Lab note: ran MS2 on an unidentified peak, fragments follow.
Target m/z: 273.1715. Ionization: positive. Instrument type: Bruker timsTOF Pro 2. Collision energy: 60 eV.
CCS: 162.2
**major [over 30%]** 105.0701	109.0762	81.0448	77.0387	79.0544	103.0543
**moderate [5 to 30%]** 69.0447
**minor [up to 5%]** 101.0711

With [M+H]+ as the ion type, we get M = 273.1715 - 1.0073 = 272.1642.
Accurate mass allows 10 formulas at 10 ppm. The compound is C15H20N4O (+1.9 ppm, 8 rings plus double bonds).
Explaining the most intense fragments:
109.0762 C6H9N2+, loss of C9H12N2O
105.0701 C8H9+, loss of C7H12N4O
81.0448 C4H5N2+, loss of C11H16N2O
79.0544 C6H7+, loss of C9H14N4O
77.0387 C6H5+, loss of C9H16N4O; phenyl
Putative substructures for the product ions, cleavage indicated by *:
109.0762 *CCCn1cccn1
105.0701 *C(C)c1ccccc1
81.0448 *Cn1cccn1
79.0544 *c1ccccc1
Solution: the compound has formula C15H20N4O and SMILES CC(NC(=O)NCCCn1cccn1)c1ccccc1.
